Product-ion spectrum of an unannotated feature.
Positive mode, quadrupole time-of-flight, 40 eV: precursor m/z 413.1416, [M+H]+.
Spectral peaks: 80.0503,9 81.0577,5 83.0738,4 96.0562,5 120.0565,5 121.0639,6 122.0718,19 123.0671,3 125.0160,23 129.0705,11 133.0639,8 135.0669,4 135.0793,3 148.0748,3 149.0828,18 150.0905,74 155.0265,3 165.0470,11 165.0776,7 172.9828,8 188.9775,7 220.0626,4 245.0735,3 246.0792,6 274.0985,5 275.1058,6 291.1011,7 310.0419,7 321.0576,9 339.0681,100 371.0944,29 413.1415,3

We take [M+H]+, so the intact neutral weighs 413.1416 - 1.0073 = 412.1343 Da.
Against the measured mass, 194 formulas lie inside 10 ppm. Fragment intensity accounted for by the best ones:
C13H22F2N6O5S +0.7 ppm, 99%
C16H19ClF2N8O +1.2 ppm, 100%
C15H19F2N8O2P +1.6 ppm, 100%
C18H25ClN4O3S +1.8 ppm, 100%
C16H24N6O3S2 -2.0 ppm, 99%
C16H19ClF2N8O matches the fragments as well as C18H25ClN4O3S; still, the formula is C18H25ClN4O3S (+1.8 ppm, RDBE 8).
Consistent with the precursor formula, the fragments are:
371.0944 C15H20ClN4O3S+, loss of propene (C3H6)
339.0681 C14H16ClN4O2S+, loss of C4H10O
149.0828 C7H9N4+, loss of C11H17ClO3S
122.0718 C6H8N3+, loss of C12H18ClNO3S
80.0503 C5H6N+, loss of C13H20ClN3O3S
Substructure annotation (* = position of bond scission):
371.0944 *n1cnnc1C1CCCN(S(=O)(=O)c2cc(Cl)cc(COC)c2)C1
339.0681 *Cc1cc(Cl)cc(S(=O)(=O)N2CCCC(c3nncn3*)C2)c1
149.0828 *N1CCCC(c2nncn2*)C1
122.0718 *C(*)c1nncn1C(C)C
Verdict: COCc1cc(Cl)cc(S(=O)(=O)N2CCCC(c3nncn3C(C)C)C2)c1 (formula C18H25ClN4O3S).
